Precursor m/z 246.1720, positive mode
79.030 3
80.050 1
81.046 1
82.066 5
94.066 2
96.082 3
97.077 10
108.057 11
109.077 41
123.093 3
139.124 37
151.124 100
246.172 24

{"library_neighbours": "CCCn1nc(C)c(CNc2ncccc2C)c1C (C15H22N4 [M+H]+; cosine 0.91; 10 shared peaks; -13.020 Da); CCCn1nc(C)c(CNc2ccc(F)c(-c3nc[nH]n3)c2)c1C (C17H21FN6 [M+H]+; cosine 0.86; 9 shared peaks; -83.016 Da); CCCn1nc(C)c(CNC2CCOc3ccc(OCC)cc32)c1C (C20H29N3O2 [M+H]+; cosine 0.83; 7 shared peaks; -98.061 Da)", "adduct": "[M+H]+", "formula": "C13H19N5", "fragments": "151.124 C9H15N2+; 139.124 C8H15N2+; 109.077 C6H9N2+; 108.057 C5H6N3+; 97.077 C5H9N2+", "groups": "pyrazole", "name": "N-[(3,5-dimethyl-1-propyl-1H-pyrazol-4-yl)methyl]pyrazin-2-amine", "smiles": "CCCn1nc(C)c(CNc2cnccn2)c1C", "instrument": "Bruker timsTOF Pro 2", "collision_energy": "20/40/60 eV combined", "ccs": "158.7"}
